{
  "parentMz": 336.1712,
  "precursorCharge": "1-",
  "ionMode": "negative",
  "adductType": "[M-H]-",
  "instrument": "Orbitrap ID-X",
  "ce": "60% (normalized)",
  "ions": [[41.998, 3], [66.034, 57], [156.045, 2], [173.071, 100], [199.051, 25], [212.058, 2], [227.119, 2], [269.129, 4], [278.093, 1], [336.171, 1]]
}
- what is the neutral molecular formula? C20H23N3O2
- Elucidated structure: Cc1cc(=O)[nH]c2cc(NC(=O)C(CC(C)C)n3cccc3)ccc12
